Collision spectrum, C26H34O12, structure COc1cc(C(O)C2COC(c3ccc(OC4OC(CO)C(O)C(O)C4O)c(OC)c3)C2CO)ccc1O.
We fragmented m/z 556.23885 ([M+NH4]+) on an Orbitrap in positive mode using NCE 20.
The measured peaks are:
137.05978 <41>(C8H9O2+) 153.05458 <10>(C8H9O3+) 157.06496 <2>(C11H9O+) 163.07539 <3>(C10H11O2+) 175.07556 <22>(C11H11O2+) 187.07553 <22>(C12H11O2+) 189.09111 <46>(C12H13O2+) 205.08619 <14>(C12H13O3+) 207.10181 <8>(C12H15O3+) 217.08624 <14>(C13H13O3+) 219.10190 <3>(C13H15O3+) 235.09679 <6>(C13H15O4+) 270.08914 <3> 271.09694 <4> 291.10175 <4>(C19H15O3+) 311.12798 <38>(C19H19O4+) 323.12788 <29>(C20H19O4+) 329.13854 <13>(C19H21O5+) 341.13824 <100>(C20H21O5+) 359.14846 <8>(C20H23O6+)
